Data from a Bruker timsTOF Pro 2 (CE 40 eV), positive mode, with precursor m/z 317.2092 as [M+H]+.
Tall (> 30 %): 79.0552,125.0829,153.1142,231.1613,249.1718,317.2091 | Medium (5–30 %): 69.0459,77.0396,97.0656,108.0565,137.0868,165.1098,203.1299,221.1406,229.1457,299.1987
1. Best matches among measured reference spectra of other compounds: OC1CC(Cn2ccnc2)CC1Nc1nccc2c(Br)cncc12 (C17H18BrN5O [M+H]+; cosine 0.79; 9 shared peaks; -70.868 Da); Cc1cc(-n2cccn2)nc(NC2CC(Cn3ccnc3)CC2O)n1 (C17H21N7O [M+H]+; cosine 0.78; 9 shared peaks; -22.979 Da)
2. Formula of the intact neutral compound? C16H24N6O
3. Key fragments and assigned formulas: 249.1718 C13H21N4O+; 231.1613 C13H19N4+; 153.1142 C7H13N4+; 125.0829 C5H9N4+; 79.0552 C6H7+
4. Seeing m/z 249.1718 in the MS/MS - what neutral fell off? C3H4N2
5. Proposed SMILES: CCNc1nc(C)cc(NC2CC(Cn3cccn3)CC2O)n1
